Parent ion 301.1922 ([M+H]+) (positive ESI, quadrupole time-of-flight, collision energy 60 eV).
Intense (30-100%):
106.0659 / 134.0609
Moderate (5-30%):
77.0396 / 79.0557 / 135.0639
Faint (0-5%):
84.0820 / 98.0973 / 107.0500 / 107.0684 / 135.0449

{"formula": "C18H24N2O2", "groups": "amide; benzene ring; piperidine", "smiles": "C1C(C)CCCN1C(=O)c1ccc(NC(=O)C2CC2)c(C)c1", "name": "N-[2-methyl-4-(3-methylpiperidine-1-carbonyl)phenyl]cyclopropanecarboxamide"}
